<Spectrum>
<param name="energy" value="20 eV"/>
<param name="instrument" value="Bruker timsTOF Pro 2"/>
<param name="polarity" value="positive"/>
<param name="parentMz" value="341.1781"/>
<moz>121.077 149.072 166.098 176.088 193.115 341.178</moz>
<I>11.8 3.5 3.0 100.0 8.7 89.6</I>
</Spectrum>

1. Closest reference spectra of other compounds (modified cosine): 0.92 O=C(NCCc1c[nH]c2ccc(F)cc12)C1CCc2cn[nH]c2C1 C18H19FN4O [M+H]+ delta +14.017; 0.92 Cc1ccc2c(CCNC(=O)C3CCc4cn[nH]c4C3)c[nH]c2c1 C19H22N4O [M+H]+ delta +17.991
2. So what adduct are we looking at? [M+H]+
3. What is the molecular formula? C19H21FN4O
4. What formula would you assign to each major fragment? 193.115 C11H14FN2+; 176.088 C11H11FN+; 166.098 C8H12N3O+; 149.072 C8H9N2O+; 121.077 C7H9N2+
5. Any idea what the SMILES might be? Cn1cc(CCNC(=O)C2CCc3cn[nH]c3C2)c2ccc(F)cc21
6. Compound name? N-[2-(6-fluoro-1-methyl-1H-indol-3-yl)ethyl]-4,5,6,7-tetrahydro-1H-indazole-6-carboxamide
